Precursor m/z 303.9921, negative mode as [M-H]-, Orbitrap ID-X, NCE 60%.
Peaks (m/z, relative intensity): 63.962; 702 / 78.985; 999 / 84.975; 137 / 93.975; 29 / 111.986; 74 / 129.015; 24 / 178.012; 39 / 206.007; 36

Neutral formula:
C11H9F2NO3S2
Exercise: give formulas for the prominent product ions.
178.012 C9H5FNS-, 78.985 CH3O2S-, 63.962 O2S-
Best-matching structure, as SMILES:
CS(=O)(=O)Nc1sccc1Oc1ccc(F)cc1F
